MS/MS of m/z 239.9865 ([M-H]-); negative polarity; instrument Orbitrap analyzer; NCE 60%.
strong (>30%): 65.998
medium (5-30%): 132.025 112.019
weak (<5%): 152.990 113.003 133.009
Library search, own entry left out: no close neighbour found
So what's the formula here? C10H5ClFNO3
Q: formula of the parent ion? C10H4ClFNO3-
Interpreted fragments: 132.025 C8H3FN-, 65.998 C3NO-
Equivalents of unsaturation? 8
Q: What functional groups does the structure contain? carboxylic acid; benzene ring; aryl fluoride; aryl chloride
Annotation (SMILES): O=C(O)c1cnoc1-c1ccc(F)cc1Cl
